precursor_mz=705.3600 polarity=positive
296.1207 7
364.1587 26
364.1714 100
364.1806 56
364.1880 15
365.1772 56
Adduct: [2M+Na]+
Neutral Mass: 341.1852
Formula: C18H23N5O2
Instrument: Bruker timsTOF Pro 2
Collision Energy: 20/40/60 eV combined
Ccs: 253.8
